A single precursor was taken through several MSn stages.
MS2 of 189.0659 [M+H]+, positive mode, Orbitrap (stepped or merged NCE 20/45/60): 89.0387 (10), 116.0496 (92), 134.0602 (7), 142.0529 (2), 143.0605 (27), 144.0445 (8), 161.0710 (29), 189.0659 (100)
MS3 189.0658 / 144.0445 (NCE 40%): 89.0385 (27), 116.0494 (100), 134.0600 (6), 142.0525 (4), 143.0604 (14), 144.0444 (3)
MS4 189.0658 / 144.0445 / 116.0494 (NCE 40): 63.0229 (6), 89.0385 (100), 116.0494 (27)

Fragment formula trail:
C10H9N2O2+, minus CH3NO gives C9H6NO+, minus CO gives C8H6N+
1. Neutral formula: C10H8N2O2
2. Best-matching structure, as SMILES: Nc1c(C(=O)O)ncc2ccccc12
